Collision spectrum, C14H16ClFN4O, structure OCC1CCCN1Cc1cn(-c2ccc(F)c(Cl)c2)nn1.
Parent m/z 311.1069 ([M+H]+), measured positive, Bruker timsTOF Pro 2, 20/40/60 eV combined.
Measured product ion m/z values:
  peak_mz        RA       ion
  84.0809      10.4   C5H10N+
  99.0236      10.6
 102.0922      11.4  C5H12NO+
 108.0814       7.0
 112.0763       6.2  C6H10NO+
 114.0916     100.0  C6H12NO+
 119.0289       6.3
 120.0376      14.9
 126.0342      20.8
 126.0920       9.3
 128.9910       6.9  C6H3ClF+
 138.0914      11.1
 139.0987       7.8
 146.0408      30.5
 147.0478      36.8
 148.0556      10.4
 182.0170      81.9
 253.0899       6.3
 283.1010      32.2
 311.1071      84.1 C14H17ClFN4O+
Collision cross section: 174.1
